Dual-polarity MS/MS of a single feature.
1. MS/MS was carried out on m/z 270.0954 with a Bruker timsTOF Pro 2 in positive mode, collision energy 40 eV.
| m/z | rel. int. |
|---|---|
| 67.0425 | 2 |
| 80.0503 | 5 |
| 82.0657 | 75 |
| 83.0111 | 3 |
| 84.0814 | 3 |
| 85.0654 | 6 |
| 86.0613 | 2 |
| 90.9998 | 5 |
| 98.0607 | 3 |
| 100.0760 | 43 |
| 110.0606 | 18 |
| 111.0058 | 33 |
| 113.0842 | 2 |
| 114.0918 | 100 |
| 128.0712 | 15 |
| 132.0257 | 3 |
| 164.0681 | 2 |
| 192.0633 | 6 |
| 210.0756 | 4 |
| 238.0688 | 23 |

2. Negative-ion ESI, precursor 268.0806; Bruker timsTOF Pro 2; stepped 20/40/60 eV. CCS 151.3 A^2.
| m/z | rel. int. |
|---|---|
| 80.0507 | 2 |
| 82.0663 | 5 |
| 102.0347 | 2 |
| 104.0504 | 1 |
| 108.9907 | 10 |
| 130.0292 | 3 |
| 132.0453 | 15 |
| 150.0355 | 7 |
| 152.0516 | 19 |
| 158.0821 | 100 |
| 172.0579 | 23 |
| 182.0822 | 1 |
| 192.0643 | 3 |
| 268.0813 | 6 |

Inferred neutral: 269.0881 from 270.0954 as [M+H]+, 269.0879 from 268.0806 as [M-H]-
FORMULA: C10H14F3NO4
FRAGMENTS: from the [M+H]+ precursor, 238.0688 C9H11F3NO3+, 114.0918 C6H12NO+, 111.0058 C3H2F3O+, 100.0760 C5H10NO+, 82.0657 C5H8N+
SMILES: COCC1(C(=O)O)CCCN1C(=O)CC(F)(F)F
